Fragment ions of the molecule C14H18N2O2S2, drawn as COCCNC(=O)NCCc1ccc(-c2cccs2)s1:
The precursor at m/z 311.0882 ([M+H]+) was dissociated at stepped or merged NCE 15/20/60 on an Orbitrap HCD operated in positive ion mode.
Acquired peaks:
       m/z  rel. int.        ion
--------------------------------
   44.0495       0.56     C2H6N+
   76.0755       1.00   C3H10NO+
  147.0263       0.03
  160.0341       0.15
  193.0141       0.26   C10H9S2+
  210.0406       0.11 C10H12NS2+
  236.0200       0.12 C11H10NOS2+
  279.0626       0.04 C13H15N2OS2+
  311.0873       0.10 C14H19N2O2S2+
